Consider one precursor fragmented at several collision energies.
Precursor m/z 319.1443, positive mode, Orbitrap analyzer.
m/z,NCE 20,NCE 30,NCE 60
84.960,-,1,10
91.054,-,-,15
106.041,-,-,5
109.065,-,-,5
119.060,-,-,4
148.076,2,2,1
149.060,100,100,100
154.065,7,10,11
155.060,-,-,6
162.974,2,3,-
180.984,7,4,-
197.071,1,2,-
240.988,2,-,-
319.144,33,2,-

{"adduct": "[M+H]+", "fragments": "154.065 C11H8N+; 149.060 C9H9O2+; 91.054 C7H7+", "formula": "C20H18N2O2", "smiles": "c1cc(C(=O)NN=Cc2cccc3ccccc23)c(OC)cc1C", "name": "2-methoxy-4-methyl-N'-(1-naphthylmethylene)benzohydrazide"}
